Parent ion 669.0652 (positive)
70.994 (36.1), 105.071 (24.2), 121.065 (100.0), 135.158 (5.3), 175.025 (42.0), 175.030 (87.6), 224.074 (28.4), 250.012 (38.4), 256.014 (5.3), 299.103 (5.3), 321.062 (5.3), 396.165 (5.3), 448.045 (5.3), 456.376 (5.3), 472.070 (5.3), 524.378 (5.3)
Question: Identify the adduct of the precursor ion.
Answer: [2M+Na]+
Question: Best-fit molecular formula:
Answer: C15H14ClNO3S
Question: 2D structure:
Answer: COC(=O)CC(NC(=O)c1sccc1Cl)c1ccccc1
Question: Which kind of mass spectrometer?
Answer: Bruker timsTOF Pro 2
Question: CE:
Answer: 60 eV
Question: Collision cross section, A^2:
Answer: 239.5
